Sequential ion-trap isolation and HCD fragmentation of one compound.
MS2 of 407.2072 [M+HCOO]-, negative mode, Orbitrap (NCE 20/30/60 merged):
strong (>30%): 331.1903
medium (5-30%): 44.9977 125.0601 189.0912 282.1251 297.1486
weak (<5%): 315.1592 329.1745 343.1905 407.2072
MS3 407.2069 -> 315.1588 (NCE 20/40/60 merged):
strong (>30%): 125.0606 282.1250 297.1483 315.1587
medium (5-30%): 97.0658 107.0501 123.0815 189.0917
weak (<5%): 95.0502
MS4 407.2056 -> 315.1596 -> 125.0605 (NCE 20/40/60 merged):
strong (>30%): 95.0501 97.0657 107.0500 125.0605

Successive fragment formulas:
C22H31O7- -(C3H8O3)-> C19H23O4- -(C12H14O2)-> C7H9O2-
Formula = C21H30O5
Smiles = C1CC2=CC(=O)CCC2(C)C2C(O)CC3(C)C(CCC3(O)C(=O)CO)C12
Name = hydrocortisone
